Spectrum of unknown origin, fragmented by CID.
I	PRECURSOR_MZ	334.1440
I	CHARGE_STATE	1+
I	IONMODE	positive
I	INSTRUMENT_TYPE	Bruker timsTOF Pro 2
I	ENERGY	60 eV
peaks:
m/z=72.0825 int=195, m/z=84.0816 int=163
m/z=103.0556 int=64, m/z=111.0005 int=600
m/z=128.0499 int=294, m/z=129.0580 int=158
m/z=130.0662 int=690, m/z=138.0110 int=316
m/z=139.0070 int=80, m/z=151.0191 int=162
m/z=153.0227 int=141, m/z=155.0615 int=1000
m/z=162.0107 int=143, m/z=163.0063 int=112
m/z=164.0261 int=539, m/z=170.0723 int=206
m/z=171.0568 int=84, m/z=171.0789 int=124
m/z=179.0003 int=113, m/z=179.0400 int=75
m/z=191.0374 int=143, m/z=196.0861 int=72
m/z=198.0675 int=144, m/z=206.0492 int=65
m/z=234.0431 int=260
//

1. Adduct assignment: [M+H]+
2. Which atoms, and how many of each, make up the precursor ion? C16H21ClN5O+
3. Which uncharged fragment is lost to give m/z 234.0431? C5H12N2
4. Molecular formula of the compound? C16H20ClN5O
5. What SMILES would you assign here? C(=O)(Nc1nn(-c2ccc(Cl)cc2)cc1C)N1CC(N(C)C)C1
